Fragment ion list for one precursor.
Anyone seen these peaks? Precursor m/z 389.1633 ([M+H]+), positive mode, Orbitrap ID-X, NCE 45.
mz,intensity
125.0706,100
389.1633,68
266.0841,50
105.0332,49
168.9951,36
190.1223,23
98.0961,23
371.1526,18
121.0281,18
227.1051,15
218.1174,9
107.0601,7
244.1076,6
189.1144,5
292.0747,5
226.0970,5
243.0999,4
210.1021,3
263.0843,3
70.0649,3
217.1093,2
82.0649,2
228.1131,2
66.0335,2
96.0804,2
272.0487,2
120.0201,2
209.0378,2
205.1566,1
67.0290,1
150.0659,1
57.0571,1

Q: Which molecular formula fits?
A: C19H24N4O3S
Q: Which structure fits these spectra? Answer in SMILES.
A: N1(S(=O)(=O)c2cccc(C(=O)Nc3nc(C)cc(C)n3)c2)CCCCCC1
Q: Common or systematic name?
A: 3-(azepan-1-ylsulfonyl)-N-(4,6-dimethylpyrimidin-2-yl)benzamide
